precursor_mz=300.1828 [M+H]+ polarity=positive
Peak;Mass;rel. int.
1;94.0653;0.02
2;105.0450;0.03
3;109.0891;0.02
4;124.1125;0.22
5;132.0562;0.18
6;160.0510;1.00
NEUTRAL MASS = 299.1746
CANDIDATE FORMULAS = C13H22FN5O2 (-0.8 ppm), C8H23ClFN9 (+2.1 ppm), C16H21N5O (+3.1 ppm), C13H25N5OS (-8.2 ppm), C13H27F2NO2S (+8.2 ppm); 15 CHNOPSFCl formulas within 10 ppm
FORMULA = C16H21N5O
FRAGMENTS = 160.0510 C8H6N3O+; 132.0562 C7H6N3+; 124.1125 C8H14N+
SMILES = O=C(NC1CN(C2CC2)CC1C)c1cnc2n[nH]c(C)c2c1
INSTRUMENT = Bruker timsTOF Pro 2
COLLISION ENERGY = 40 eV
CCS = 177.9
